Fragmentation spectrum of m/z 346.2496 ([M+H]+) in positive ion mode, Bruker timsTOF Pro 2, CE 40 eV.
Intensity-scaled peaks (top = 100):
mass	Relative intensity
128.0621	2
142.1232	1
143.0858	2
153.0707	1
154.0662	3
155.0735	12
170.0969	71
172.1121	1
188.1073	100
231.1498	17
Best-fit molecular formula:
C20H31N3O2
Molecular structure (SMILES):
Cc1ccc(N2CCCC2)c(C(=O)NCCN2CCOCC2(C)C)c1
